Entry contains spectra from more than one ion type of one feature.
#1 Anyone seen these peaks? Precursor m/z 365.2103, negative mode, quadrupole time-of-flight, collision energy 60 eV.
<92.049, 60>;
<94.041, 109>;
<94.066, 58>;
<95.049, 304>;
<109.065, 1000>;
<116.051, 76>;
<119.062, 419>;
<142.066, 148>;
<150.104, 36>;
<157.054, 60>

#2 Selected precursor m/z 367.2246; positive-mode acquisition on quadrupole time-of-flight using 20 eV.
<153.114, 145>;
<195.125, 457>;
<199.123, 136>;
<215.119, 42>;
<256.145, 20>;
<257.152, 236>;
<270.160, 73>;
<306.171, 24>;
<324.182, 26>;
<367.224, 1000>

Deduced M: 366.2176 from 365.2103 as [M-H]-; 366.2173 from 367.2246 as [M+H]+.
What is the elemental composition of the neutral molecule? C20H26N6O
Top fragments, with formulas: from the [M-H]- precursor, 150.104 C8H12N3-, 142.066 C10H8N-, 119.062 C7H7N2-, 94.041 C4H4N3-, 92.049 C6H6N-
What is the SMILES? CCc1nc(CN2CCOCC2c2c(C)nn(-c3ccccc3)c2C)n[nH]1
What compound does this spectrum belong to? 3-(3,5-dimethyl-1-phenyl-1H-pyrazol-4-yl)-4-[(5-ethyl-1H-1,2,4-triazol-3-yl)methyl]morpholine
